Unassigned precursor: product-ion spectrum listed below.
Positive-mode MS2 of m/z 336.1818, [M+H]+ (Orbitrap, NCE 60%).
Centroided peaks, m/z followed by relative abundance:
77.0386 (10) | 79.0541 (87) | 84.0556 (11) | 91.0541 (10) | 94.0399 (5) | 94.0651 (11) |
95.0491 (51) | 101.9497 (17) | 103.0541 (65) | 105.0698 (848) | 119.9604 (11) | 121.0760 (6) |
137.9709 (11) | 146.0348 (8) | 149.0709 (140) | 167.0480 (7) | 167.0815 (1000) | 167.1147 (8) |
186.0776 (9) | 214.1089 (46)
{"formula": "C19H21N5O", "smiles": "CC(c1ccccc1)n1ccc(NC(=O)c2n[nH]c3c2CCCC3)n1"}
